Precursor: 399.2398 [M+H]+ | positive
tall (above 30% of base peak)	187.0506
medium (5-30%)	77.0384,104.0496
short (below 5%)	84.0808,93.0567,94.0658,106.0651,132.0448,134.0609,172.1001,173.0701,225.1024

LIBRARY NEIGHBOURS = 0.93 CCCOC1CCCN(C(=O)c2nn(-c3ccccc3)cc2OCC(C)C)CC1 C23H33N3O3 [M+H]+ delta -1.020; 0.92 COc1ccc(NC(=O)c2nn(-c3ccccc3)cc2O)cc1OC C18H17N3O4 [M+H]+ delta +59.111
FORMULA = C22H30N4O3
PRECURSOR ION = C22H31N4O3+
FRAGMENTS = 187.0506 C10H7N2O2+, 77.0384 C6H5+
SMILES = CC(=O)N(C)C1CCN(C(=O)c2nn(-c3ccccc3)cc2OCC(C)C)CC1
NAME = N-methyl-N-{1-[4-(2-methylpropoxy)-1-phenyl-1H-pyrazole-3-carbonyl]piperidin-4-yl}acetamide
INSTRUMENT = Bruker timsTOF Pro 2
COLLISION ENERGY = 60 eV
CCS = 205.5
